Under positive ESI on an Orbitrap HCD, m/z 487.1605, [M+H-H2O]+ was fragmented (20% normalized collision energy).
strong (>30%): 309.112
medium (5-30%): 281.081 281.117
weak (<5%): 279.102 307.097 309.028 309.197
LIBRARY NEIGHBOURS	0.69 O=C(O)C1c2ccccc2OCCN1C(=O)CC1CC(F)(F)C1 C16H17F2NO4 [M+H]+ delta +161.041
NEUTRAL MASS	504.1632
FORMULA	C25H28O11
CLASS	Phenylpropanoids and polyketides / 2-arylbenzofuran flavonoids
NP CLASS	Shikimates and Phenylpropanoids; Lignans
SMILES	COc1cc(C(O)CCOC2OC(CO)C(O)C(O)C2O)cc2cc(-c3ccc4c(c3)OCO4)oc12
